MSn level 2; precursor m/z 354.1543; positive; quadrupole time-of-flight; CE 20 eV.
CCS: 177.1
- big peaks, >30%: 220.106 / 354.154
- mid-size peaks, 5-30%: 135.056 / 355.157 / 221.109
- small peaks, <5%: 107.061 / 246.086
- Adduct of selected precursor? [M+H]+
- Proposed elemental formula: C16H18F3N5O
- Which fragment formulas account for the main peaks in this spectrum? 220.106 C9H13F3N3+; 135.056 C7H7N2O+
- Connectivity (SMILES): O=C(c1c[nH]nc1C1CC1)N1CCCC(c2ncc(C(F)(F)F)[nH]2)C1
- Molecule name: 1-(3-cyclopropyl-1H-pyrazole-4-carbonyl)-3-[5-(trifluoromethyl)-1H-imidazol-2-yl]piperidine
